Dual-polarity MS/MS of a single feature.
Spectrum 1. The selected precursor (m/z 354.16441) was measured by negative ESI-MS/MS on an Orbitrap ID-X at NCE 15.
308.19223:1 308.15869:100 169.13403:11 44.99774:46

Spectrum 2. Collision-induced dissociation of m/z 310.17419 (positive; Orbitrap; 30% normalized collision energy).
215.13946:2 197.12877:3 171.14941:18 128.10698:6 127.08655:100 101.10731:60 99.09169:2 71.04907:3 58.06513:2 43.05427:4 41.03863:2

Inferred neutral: 309.1662 from 354.16441 as [M+HCOO]-; 309.1669 from 310.17419 as [M+H]+
formula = C13H22F3N3O2
fragments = from the [M+H]+ precursor, 171.14941 C9H19N2O+; 128.10698 C7H14NO+; 127.08655 C6H11N2O+; 101.10731 C5H13N2+; 43.05427 C3H7+
name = 4-(2-methylpropanoyl)-N-(1,1,1-trifluoropropan-2-yl)-1,4-diazepane-1-carboxamide
smiles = CC(C)C(=O)N1CCCN(C(=O)NC(C)C(F)(F)F)CC1
